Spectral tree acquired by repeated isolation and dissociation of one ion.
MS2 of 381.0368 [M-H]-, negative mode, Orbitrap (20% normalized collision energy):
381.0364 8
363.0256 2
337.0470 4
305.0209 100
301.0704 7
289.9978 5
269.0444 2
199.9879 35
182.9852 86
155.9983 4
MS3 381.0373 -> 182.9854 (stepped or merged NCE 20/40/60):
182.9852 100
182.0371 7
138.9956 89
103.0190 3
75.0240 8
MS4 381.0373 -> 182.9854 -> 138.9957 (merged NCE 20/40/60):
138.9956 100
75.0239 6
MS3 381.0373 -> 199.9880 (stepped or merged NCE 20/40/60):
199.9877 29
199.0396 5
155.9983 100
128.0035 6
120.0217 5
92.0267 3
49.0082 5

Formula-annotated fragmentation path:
C17H14ClO8- -(C9H10O5)-> C8H4ClO3- -(CO2)-> C7H4ClO-
C17H14ClO8- -(C9H9O4)-> C8H5ClO4-
1. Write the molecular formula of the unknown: C17H15ClO8
2. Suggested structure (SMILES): COC(=O)c1cc(O)cc(OC)c1Oc1c(Cl)c(C)cc(O)c1C(=O)O
